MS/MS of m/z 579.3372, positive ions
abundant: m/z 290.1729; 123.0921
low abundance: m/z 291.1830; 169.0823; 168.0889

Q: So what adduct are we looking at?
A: [2M+H]+
Q: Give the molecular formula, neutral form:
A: C13H19N7O
Q: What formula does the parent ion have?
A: C26H39N14O2+
Q: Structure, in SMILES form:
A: CCn1ccnc1C(C)NC(=O)c1nc2n(n1)CCCN2
Q: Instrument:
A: Bruker timsTOF Pro 2
Q: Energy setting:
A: 40 eV
Q: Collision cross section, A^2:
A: 271.5
